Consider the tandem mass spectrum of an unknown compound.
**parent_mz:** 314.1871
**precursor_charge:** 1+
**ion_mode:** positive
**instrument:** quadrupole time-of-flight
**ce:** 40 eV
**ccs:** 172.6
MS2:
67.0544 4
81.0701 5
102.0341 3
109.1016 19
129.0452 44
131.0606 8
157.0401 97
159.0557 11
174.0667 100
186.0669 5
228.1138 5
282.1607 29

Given [M+H]+, one obtains M = 314.1871 - 1.0073 = 313.1798 Da.
10 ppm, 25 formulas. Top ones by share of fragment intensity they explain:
C9H25FN7O2P +2.2 ppm, 20%
C18H23N3O2 +2.5 ppm, 100%
C8H21F2N9O2 +3.8 ppm, 19%
C13H24ClN7 +5.3 ppm, 42%
C11H20FN9O +7.5 ppm, 13%
The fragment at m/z 282.1607 argues against C13H24ClN7, since only C18H23N3O2 gives a fit, namely C17H20N3O+.
Best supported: C18H23N3O2, mass error +2.5 ppm, RDBE 9.
Consistent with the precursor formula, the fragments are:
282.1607 C17H20N3O+, loss of methanol (CH4O)
174.0667 C9H8N3O+, loss of C9H16O
159.0557 C9H7N2O+, loss of C9H17NO
157.0401 C9H5N2O+, loss of C9H19NO
131.0606 C8H7N2+, loss of C10H17NO2
129.0452 C8H5N2+, loss of C10H19NO2
109.1016 C8H13+, loss of C10H11N3O2
Interpreted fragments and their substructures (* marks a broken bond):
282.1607 *C1CCC(CCNC(=O)c2ccnc3ccncc23)CC1
174.0667 *NC(=O)c1ccnc2ccncc12
159.0557 *C(=O)c1ccnc2ccncc12
157.0401 *C(=O)c1ccnc2ccncc12
The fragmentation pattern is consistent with COC1CCC(CCNC(=O)c2ccnc3ccncc23)CC1, formula C18H23N3O2.
